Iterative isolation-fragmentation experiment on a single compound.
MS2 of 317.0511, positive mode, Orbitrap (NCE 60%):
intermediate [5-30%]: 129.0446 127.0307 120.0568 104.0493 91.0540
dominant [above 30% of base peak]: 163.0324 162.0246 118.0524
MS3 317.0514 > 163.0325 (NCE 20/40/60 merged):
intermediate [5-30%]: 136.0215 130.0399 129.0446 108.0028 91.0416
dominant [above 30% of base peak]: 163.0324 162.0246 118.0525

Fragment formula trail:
C16H14ClN2OS+ -(C8H7ClO)-> C8H7N2S+
Precursor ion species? [M+H]+. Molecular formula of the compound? C16H13ClN2OS. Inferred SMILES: Clc1ccc(OCCSc2ncnc3ccccc23)cc1. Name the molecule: 4-{[2-(4-chlorophenoxy)ethyl]sulfanyl}quinazoline.
